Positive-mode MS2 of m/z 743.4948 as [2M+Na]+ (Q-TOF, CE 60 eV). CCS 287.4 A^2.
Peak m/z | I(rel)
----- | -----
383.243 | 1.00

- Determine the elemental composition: C20H32N4O2
